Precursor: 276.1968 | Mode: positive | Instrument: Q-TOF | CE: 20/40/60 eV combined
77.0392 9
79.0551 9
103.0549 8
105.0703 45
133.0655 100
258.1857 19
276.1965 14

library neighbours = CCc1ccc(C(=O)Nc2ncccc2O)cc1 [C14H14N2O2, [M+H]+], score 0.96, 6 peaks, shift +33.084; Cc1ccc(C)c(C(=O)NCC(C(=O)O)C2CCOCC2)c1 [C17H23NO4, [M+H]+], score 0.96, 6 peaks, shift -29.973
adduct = [M+H]+
candidate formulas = C14H26FNO3 (-0.5 ppm), C17H25NO2 (+3.6 ppm), C12H26ClN5 (+6.7 ppm), C14H29NO2S (-8.6 ppm), C10H22FN7O (+9.2 ppm); 7 CHNOPSFCl formulas within 10 ppm
formula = C17H25NO2
smiles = CCCC1(O)CCN(C(=O)c2c(C)cccc2C)CC1
